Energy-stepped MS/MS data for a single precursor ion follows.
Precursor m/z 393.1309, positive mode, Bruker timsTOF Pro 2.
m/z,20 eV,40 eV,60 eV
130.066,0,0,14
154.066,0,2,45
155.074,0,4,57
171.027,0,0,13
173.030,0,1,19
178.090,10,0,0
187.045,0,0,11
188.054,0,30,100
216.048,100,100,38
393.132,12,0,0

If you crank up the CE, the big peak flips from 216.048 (C12H10NOS+) to 188.054 (C11H10NS+).
Question: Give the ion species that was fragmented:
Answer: [M+H]+
Question: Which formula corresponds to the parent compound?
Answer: C19H24N2O3S2
Question: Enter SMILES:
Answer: c1cccn1-c1sc2c(c1C(=O)N1CCC(C)(C)S(=O)(=O)CC1)CCC2
